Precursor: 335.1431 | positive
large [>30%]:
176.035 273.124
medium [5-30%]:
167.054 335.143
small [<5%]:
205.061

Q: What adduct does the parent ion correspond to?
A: [M+H]+
Q: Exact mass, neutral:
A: 334.1351
Q: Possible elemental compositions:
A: C17H22N2O3S (+2.1 ppm), C9H18F4N6O3 (-5.5 ppm), C14H26N2O3S2 (-8.0 ppm), C17H19FN2O4 (+8.8 ppm); 63 CHNOPSFCl formulas within 10 ppm
Q: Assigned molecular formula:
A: C17H22N2O3S
Q: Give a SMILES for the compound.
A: O=C1COc2cc(C(=O)N3CCCCC(SCC)C3)ccc2N1
Q: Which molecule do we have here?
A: 7-[3-(ethylsulfanyl)azepane-1-carbonyl]-3,4-dihydro-2H-1,4-benzoxazin-3-one
Q: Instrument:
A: Bruker timsTOF Pro 2
Q: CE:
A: 20 eV
Q: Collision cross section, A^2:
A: 179.3
